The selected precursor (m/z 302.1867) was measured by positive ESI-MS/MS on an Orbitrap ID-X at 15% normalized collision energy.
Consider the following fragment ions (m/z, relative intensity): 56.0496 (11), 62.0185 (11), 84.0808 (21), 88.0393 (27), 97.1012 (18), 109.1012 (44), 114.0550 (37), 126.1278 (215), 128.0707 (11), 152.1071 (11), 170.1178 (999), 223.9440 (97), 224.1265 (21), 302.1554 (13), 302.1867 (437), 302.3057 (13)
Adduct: [M+H]+
Precursor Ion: C17H24N3O2+
Fragments: 126.1278 C8H16N+, 109.1012 C8H13+
Formula: C17H23N3O2
Rdbe: 8
Smiles: CCC1(CO)CCN(c2nc(-c3ccc(C)cc3)no2)CC1
